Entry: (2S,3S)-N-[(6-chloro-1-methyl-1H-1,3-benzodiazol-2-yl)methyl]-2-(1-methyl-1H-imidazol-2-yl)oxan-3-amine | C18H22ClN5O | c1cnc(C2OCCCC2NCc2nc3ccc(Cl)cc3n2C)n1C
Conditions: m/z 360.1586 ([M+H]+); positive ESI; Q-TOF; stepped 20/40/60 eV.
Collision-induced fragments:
pk 95.061 123 = C5H7N2+
pk 96.068 66 = C5H8N2+
pk 97.077 33 = C5H9N2+
pk 123.056 26
pk 137.072 43 = C7H9N2O+
pk 163.088 28
pk 165.103 315
pk 167.038 69 = C8H8ClN2+
pk 167.119 83 = C9H15N2O+
pk 179.038 504 = C9H8ClN2+
pk 194.130 403
pk 360.159 1000 = C18H23ClN5O+
CCS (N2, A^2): 183.9
